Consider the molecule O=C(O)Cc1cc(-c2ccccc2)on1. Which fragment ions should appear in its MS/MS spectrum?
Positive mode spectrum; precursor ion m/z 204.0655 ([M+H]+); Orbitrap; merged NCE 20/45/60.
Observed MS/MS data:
abundant [> 30 %] at m/z 144.0442 [C9H6NO+],161.0470,204.0652 [C11H10NO3+].
less abundant [5–30 %] at m/z 95.0489,103.0540,105.0333,130.0649 [C9H8N+],176.0703 [C10H10NO2+].
